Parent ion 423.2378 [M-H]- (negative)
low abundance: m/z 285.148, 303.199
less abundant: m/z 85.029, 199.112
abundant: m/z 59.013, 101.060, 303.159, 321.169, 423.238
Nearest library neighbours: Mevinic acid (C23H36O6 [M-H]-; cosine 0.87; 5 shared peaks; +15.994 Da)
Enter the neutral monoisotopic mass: 424.2461
From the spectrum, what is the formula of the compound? C23H36O7
Exercise: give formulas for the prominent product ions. 321.169 C18H25O5-; 303.159 C18H23O4-; 285.148 C18H21O3-; 199.112 C14H15O-; 101.060 C5H9O2-; 85.029 C4H5O2-; 59.013 C2H3O2-
Identify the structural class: Organic acids and derivatives > Hydroxy acids and derivatives > Medium-chain hydroxy acids and derivatives
What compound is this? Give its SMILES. CCC(C)C(=O)OC1CC(O)C=C2C=CC(C)C(CCC(O)CC(O)CC(=O)O)C21
What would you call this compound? pravastatin
Which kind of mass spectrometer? Orbitrap ID-X
Collision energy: 20% (normalized)
